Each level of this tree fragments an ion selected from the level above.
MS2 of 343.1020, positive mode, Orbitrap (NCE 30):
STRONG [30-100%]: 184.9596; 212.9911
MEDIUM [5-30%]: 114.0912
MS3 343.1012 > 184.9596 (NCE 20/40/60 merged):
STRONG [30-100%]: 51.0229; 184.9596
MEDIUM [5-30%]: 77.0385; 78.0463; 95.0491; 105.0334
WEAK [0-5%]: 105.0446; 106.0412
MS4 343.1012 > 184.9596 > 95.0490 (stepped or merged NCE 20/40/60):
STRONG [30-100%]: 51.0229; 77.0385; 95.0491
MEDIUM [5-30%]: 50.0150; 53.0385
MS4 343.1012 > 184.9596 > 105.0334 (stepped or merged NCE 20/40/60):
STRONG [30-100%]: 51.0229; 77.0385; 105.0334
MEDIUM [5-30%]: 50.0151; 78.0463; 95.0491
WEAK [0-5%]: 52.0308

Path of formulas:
C15H24BrN2O2+ -(C8H18N2O)-> C7H6BrO+
{"adduct": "[M+H]+", "formula": "C15H23BrN2O2", "name": "N-(3-bromo-4-ethoxybenzyl)-2-(morpholin-4-yl)ethanamine", "smiles": "CCOc1ccc(CNCCN2CCOCC2)cc1Br"}
